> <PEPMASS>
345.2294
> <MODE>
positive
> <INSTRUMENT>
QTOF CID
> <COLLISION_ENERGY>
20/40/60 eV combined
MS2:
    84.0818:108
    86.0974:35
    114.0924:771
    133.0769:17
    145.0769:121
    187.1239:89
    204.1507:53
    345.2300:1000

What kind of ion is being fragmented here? [M+H]+
Formula: C19H28N4O2
Enter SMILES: CCN1CCOCC1C(=O)NCCc1nc2ccccc2n1C(C)C
